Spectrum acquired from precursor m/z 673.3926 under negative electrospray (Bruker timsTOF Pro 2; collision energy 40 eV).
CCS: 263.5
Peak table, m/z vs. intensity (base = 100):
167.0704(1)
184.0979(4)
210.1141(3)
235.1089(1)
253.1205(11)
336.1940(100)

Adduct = [2M-H]-
Neutral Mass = 337.2002
Formula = C17H27N3O4
Smiles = c1(C(C)(C)C)noc(C(C)NC(=O)CC2CCC(C(=O)O)CC2)n1
